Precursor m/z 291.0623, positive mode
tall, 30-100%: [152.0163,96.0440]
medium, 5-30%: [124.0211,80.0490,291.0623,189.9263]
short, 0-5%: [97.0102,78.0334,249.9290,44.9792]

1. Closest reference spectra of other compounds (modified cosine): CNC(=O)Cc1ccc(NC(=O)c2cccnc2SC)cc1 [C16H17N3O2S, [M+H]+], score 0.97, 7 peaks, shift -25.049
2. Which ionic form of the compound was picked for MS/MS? [M+H-H2O]+
3. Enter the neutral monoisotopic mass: 308.0653
4. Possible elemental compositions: C8H15F3N2O5S (+0.7 ppm), C14H16N2O2S2 (+0.9 ppm), C22H12S (-1.2 ppm); 38 CHNOPSFCl formulas within 5 ppm
5. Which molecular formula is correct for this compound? C14H16N2O2S2
6. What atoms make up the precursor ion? C14H15N2OS2+
7. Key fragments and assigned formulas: 152.0163 C7H6NOS+, 124.0211 C6H6NS+, 97.0102 C5H5S+, 80.0490 C5H6N+
8. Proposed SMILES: CSc1ncccc1C(=O)NCC(C)(O)c1cccs1
9. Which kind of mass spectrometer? Orbitrap ID-X
10. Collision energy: NCE 20/30/60 merged
